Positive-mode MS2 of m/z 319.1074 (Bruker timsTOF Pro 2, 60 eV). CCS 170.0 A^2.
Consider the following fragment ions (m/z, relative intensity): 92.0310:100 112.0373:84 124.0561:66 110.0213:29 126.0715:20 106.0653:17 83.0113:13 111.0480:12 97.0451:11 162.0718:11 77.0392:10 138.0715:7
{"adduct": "[M+H]+", "precursor_ion": "C14H15F4N2O2+", "fragments": "126.0715 C7H9FN+; 124.0561 C7H7FN+; 112.0373 C3H5F3N+; 110.0213 C3H3F3N+; 92.0310 C3H4F2N+", "formula": "C14H14F4N2O2", "groups": "amide; lactam; benzene ring; trifluoromethyl; aryl fluoride", "smiles": "Cc1ccc(NC(=O)C2CC(=O)N(CC(F)(F)F)C2)c(F)c1"}
